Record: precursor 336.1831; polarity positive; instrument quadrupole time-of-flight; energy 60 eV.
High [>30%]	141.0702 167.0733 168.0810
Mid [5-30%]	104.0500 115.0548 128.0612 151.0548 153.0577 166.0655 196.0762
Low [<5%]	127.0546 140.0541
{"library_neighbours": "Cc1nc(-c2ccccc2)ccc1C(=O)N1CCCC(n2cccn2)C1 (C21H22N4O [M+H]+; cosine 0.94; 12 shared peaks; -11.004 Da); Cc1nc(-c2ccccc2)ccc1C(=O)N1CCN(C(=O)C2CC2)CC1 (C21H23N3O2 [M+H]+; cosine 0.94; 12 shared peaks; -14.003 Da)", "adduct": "[M+H]+", "formula": "C19H21N5O", "name": "2-methyl-6-phenyl-N-[3-(1H-1,2,4-triazol-1-yl)butan-2-yl]pyridine-3-carboxamide", "smiles": "Cc1nc(-c2ccccc2)ccc1C(=O)NC(C)C(C)n1cncn1"}
